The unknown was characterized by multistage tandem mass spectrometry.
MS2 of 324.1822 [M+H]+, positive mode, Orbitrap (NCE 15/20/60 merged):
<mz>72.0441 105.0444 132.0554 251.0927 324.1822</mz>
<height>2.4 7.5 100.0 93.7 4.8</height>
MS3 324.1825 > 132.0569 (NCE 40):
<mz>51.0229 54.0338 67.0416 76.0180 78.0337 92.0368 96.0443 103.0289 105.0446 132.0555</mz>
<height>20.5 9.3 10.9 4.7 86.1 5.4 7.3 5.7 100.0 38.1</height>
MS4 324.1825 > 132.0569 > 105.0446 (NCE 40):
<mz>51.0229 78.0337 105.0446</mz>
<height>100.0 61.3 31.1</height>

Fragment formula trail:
C18H22N5O+ -(C9H14N5)-> C9H8O+
formula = C18H21N5O
smiles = c1(NCc2cnc3ccnn3c2)ccc(C(=O)N(CC)CC)cc1
name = N,N-diethyl-4-[({pyrazolo[1,5-a]pyrimidin-6-yl}methyl)amino]benzamide
